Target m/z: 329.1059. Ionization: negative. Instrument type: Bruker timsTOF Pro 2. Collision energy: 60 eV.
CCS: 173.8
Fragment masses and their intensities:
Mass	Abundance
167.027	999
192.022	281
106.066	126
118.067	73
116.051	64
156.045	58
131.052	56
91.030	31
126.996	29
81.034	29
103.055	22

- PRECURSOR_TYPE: [M-H]-
- Assigned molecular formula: C18H19ClN2O2
- Which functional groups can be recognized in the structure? amide, benzene ring, pyrrolidine, aryl chloride
- Library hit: 2-[1-(6-chloro-3,4-dihydro-2H-1-benzopyran-3-carbonyl)pyrrolidin-2-yl]-1H-pyrrole
- Write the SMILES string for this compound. [nH]1cccc1C1CCCN1C(=O)C1COc2ccc(Cl)cc2C1
